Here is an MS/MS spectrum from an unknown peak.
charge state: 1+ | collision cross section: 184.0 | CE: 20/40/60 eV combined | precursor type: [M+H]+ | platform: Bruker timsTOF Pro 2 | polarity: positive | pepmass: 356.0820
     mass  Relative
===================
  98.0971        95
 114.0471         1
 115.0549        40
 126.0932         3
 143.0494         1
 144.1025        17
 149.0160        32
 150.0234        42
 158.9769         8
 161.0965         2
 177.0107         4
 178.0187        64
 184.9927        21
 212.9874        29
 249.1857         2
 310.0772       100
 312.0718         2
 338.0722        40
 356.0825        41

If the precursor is [M+H]+, then M = 356.0820 - 1.0073 = 355.0747 Da.
Accurate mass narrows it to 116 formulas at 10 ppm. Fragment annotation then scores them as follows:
C11H16F2N3O6P +0.7 ppm, 98%
C17H19Cl2NO3 +1.5 ppm, 99%
C16H19ClNO4P +2.0 ppm, 99%
C15H15ClFN3O4 +3.4 ppm, 93%
Coverage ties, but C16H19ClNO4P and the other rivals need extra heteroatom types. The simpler C17H19Cl2NO3 is right (+1.5 ppm; RDBE 8).
Explained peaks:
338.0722 C17H18Cl2NO2+, loss of water (H2O)
310.0772 C16H18Cl2NO+, loss of formic acid (or H2O + CO) (CH2O2)
150.0234 C9H7Cl+, loss of C8H13ClNO3
115.0549 C9H7+, loss of C8H13Cl2NO3
98.0971 C6H12N+, loss of C11H8Cl2O3
Pretty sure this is CC1(C(=O)O)CCCN(C(=O)C2CC2c2cc(Cl)cc(Cl)c2)C1 - formula checks out as C17H19Cl2NO3.
